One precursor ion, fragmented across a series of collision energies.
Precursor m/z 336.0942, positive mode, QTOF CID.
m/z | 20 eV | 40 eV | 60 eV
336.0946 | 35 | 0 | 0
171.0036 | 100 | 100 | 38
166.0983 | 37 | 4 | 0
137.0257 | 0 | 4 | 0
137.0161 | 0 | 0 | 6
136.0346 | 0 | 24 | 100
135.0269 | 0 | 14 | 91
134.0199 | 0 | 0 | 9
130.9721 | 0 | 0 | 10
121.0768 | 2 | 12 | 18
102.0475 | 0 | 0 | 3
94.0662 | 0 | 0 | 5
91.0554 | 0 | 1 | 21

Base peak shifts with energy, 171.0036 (C8H8ClS+) first, then 136.0346 (C8H8S+) at the top of the ramp.
- Ion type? [M+H]+
- Which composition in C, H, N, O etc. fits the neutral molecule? C16H18ClN3OS
- Enter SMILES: O=C(NC1CCCc2sc(Cl)cc21)C1CCc2[nH]ncc2C1
